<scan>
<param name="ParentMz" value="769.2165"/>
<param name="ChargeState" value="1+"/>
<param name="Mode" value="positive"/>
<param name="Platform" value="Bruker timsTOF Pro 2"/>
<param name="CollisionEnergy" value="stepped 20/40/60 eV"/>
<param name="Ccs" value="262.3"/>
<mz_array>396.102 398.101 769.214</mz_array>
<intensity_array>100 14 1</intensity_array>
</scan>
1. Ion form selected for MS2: [2M+Na]+
2. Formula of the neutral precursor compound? C15H23N3O4S2
3. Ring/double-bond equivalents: 6
